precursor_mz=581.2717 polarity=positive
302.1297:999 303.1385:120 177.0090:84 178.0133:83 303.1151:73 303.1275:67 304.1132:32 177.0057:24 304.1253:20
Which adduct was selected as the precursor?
[2M+Na]+
Write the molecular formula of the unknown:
C14H21N3OS
Structure, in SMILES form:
CC(C1CC1)N(C(=O)NCCc1cscn1)C1CC1
MS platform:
Bruker timsTOF Pro 2
CE:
60 eV
Collision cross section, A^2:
235.0
